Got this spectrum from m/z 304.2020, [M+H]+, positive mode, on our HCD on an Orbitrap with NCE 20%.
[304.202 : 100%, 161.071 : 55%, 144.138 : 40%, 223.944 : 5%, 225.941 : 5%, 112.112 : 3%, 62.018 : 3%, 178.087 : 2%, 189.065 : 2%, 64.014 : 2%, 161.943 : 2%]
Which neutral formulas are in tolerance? C17H25N3O2 (+0.2 ppm), C10H25N9S (-2.1 ppm), C12H26ClN7 (+3.0 ppm), C12H25F4N3O (+4.4 ppm); 5 CHNOPSFCl formulas within 5 ppm
Elemental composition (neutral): C17H25N3O2
MS2 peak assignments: 161.071 C9H9N2O+; 144.138 C8H18NO+; 112.112 C7H14N+
Enter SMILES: O=C(Nc1cccc(C2CC2)n1)N1CCC(OC)C(C)(C)C1
